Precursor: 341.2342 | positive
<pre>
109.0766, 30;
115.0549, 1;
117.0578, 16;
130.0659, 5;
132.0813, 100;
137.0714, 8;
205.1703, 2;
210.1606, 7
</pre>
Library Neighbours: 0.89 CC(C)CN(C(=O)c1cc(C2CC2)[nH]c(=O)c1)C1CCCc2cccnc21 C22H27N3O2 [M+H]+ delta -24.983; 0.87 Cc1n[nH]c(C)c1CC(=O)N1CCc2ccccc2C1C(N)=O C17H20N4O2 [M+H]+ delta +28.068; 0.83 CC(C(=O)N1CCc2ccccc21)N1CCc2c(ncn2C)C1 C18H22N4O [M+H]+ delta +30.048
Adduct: [M+H]+
Neutral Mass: 340.2263
Formula: C20H28N4O
Precursor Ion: C20H29N4O+
Fragments: 132.0813 C9H10N+; 117.0578 C8H7N+; 109.0766 C6H9N2+
Groups: amide, pyridine, pyrazole
Smiles: Cc1n[nH]c(C)c1CC(=O)N(CC(C)C)C1CCCc2cccnc21
Instrument: Bruker timsTOF Pro 2
Collision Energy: 40 eV
Ccs: 180.9
